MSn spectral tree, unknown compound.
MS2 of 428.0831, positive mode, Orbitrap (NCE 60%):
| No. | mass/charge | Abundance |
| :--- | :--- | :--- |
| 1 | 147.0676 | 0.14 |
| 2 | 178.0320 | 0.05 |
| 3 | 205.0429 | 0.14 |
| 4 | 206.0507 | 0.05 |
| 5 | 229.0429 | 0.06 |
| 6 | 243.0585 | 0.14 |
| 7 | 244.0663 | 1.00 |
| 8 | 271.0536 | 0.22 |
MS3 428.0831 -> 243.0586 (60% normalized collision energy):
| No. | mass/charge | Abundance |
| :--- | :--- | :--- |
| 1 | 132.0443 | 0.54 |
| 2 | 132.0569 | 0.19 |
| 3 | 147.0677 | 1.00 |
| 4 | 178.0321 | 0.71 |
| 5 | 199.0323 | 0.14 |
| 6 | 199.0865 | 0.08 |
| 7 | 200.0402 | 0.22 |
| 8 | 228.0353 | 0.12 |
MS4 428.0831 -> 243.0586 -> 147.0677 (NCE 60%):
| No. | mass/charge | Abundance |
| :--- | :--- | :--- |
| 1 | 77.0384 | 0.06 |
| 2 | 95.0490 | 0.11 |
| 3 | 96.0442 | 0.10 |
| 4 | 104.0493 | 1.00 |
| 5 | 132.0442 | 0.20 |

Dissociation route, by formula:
C21H19ClN3O3S+ -(C8H8ClNO2)-> C13H11N2OS+ -(C4H2NS)-> C9H9NO+
{"adduct": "[M+H]+", "formula": "C21H18ClN3O3S", "smiles": "COc1ccc(-c2cn3c(CC(=O)Nc4ccc(OC)c(Cl)c4)csc3n2)cc1"}
